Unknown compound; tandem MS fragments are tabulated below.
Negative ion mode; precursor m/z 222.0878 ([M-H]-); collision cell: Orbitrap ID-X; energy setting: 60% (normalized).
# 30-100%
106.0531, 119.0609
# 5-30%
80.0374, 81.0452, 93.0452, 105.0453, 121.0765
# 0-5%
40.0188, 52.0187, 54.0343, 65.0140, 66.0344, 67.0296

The [M-H]- assignment implies a neutral mass of 222.0878 + 1.0073 = 223.0951 Da.
At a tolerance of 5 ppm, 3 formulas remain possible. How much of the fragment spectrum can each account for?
C5H14ClN7O +1.1 ppm, 16%
C8H15F2N3S -1.8 ppm, 77%
C10H13N3O3 -2.8 ppm, 100%
Consensus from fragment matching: C10H13N3O3 (-2.8 ppm error, RDBE 6).
What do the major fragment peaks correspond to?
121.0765 C7H9N2-, loss of C3H3NO3
119.0609 C7H7N2-, loss of C3H5NO3
106.0531 C6H6N2-, loss of C4H6NO3
105.0453 C6H5N2-, loss of C4H7NO3
93.0452 C5H5N2-, loss of C5H7NO3
81.0452 C4H5N2-, loss of C6H7NO3
80.0374 C4H4N2-, loss of C6H8NO3
54.0343 C3H4N-, loss of C7H8N2O3
52.0187 C3H2N-, loss of C7H10N2O3
Cleaved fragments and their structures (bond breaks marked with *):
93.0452 *C(*)c1ccnn1C
81.0452 *c1ccnn1C
80.0374 *c1ccnn1C
Formula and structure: C10H13N3O3; CN1C(=O)CC(C(=O)O)C1c1ccnn1C
